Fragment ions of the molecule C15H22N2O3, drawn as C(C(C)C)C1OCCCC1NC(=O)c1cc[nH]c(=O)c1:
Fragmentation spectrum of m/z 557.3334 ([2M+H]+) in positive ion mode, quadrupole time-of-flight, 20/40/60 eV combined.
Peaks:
71.0489, 5; 81.0693, 4; 97.1002, 4; 122.0250, 3; 139.0510, 14
279.1697, 100
Ion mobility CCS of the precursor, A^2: 244.6
